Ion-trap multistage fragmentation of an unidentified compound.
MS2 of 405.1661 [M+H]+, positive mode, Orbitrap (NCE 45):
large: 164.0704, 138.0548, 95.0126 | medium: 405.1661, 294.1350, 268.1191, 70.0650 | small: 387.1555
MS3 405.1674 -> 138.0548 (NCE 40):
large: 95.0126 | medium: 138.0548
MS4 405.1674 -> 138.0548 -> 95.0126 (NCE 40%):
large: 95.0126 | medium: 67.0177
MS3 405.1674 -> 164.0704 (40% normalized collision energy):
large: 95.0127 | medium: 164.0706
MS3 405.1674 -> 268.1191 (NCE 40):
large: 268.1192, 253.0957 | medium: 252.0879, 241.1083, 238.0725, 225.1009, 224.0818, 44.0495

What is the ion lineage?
C21H21N6O3+ -(C14H13N5O)-> C7H8NO2+ -(C2H5N)-> C5H3O2+
C21H21N6O3+ -(C12H11N5O)-> C9H10NO2+
C21H21N6O3+ -(C7H7NO2)-> C14H14N5O+
{"formula": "C21H20N6O3", "smiles": "COc1ccc(-n2ncc3c(N4CCN(C(=O)c5ccco5)CC4)ncnc32)cc1"}
